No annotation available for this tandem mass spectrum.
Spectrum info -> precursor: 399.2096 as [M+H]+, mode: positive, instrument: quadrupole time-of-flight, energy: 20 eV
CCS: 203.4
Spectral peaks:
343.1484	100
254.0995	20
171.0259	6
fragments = 343.1484 C16H21F2N2O4+, 254.0995 C13H14F2NO2+, 171.0259 C8H5F2O2+
formula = C20H28F2N2O4
rdbe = 7
smiles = CN(CC(=O)OC(C)(C)C)C1CCN(C(=O)c2ccc(OC(F)F)cc2)CC1
name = tert-butyl 2-({1-[4-(difluoromethoxy)benzoyl]piperidin-4-yl}(methyl)amino)acetate
